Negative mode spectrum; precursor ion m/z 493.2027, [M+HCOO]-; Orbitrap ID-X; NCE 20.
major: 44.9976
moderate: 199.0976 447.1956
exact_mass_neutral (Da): 448.2045. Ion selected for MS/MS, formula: C25H29N6O3S-. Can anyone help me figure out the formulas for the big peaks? 447.1956 C24H27N6OS-. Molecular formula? C24H28N6OS. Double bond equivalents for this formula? 14. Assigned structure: O=C(Cn1ccnc1-c1ccnc(N2CCSCC2)c1)N1CCN(c2ccccc2)CC1. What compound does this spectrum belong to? 1-(4-PHENYLPIPERAZIN-1-YL)-2-{2-[2-(THIOMORPHOLIN-4-YL)PYRIDIN-4-YL]-1H-IMIDAZOL-1-YL}ETHAN-1-ONE.
